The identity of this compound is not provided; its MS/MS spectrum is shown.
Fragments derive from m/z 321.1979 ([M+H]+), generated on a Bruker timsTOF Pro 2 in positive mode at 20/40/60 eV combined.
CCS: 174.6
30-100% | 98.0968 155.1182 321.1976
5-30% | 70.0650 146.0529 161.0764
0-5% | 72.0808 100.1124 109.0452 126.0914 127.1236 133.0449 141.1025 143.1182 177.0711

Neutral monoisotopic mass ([M+H]+): 321.1979 - 1.0073 = 320.1906 Da
Neutral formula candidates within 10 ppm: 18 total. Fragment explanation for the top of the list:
C18H25FN2O2 +1.9 ppm, 100%
C10H24N8O4 -4.5 ppm, 89%
C11H22F2N8O +6.7 ppm, 95%
Given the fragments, C18H25FN2O2 is the most plausible formula (+1.9 ppm; RDBE 7).
Fragments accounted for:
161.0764 C11H10F+, loss of C7H16N2O2
155.1182 C8H15N2O+, loss of C10H11FO
146.0529 C10H7F+, loss of C8H19N2O2
141.1025 C7H13N2O+, loss of C11H13FO
98.0968 C6H12N+, loss of C12H14FNO2
72.0808 C4H10N+, loss of C14H16FNO2
70.0650 C4H8N+, loss of C14H18FNO2
Proposed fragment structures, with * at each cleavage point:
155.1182 *CNC(=O)CN(CC)C1CC1
141.1025 *NC(=O)CN(CC)C1CC1
98.0968 *CN(CC)C1CC1
The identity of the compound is CCN(CC(=O)NCC1CCOC1c1ccc(F)cc1)C1CC1, formula C18H25FN2O2.
